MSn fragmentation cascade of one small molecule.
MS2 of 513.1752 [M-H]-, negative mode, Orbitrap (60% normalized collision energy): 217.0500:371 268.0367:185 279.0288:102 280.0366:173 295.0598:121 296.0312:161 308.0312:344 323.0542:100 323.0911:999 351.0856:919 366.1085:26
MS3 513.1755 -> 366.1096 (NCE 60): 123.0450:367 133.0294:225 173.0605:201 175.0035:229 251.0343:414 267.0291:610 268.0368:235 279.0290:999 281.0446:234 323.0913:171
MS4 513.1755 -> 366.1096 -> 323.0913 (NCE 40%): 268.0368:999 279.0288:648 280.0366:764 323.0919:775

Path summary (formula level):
C27H29O10- -(C6H11O4)-> C21H18O6- -(C2H3O)-> C19H15O5-
1. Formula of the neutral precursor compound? C27H30O10
2. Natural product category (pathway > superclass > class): Shikimates and Phenylpropanoids; Flavonoids; Flavonols
3. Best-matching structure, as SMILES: c1(-c2oc3c(CC=C(C)C)c(O)cc(O)c3c(=O)c2OC2OC(C)C(O)C(O)C2O)ccc(OC)cc1
4. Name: Baohuoside I
